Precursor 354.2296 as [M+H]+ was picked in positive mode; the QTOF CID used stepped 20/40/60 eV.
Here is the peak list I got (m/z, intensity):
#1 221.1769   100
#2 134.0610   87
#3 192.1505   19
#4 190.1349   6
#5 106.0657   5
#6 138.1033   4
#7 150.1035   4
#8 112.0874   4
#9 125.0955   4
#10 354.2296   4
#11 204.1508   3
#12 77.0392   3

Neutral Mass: 353.2216
Fragments: 221.1769 C12H21N4+, 192.1505 C11H18N3+, 190.1349 C11H16N3+, 150.1035 C8H12N3+, 138.1033 C7H12N3+, 134.0610 C8H8NO+, 112.0874 C5H10N3+, 106.0657 C7H8N+
Formula: C20H27N5O
Groups: amide; pyridine; pyrrolidine
Smiles: Cc1cnccc1CC(=O)N1CC(c2nc(C(C)C)n[nH]2)C(C2CC2)C1
